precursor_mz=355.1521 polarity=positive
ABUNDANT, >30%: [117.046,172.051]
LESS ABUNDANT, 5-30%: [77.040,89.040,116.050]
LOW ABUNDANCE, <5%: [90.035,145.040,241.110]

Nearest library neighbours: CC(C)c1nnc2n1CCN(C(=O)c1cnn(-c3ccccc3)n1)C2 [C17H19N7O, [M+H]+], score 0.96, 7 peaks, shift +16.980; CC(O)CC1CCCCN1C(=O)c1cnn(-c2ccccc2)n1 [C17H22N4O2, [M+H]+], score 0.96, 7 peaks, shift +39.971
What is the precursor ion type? [M+H]+
Which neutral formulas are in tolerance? C17H18N6O3 (+2.2 ppm), C16H23ClN4O3 (-3.0 ppm), C12H16F2N10O (-8.0 ppm); 72 CHNOPSFCl formulas within 10 ppm
Formula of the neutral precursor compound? C17H18N6O3
Identify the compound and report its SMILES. Cn1cc(OC2CN(C(=O)c3cnn(-c4ccccc4)n3)CC2O)cn1
Which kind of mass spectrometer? Bruker timsTOF Pro 2
Which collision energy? 60 eV
CCS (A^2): 189.5
